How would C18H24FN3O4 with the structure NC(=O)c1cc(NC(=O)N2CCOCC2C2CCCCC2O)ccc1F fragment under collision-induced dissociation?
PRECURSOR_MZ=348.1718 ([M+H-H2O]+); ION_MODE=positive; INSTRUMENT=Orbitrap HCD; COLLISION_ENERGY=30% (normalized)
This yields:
strong (>30%): 168.138 86.060
medium (5-30%): 348.172 224.083 166.123
weak (<5%): 270.054 266.094 242.022 107.085 72.044 58.065
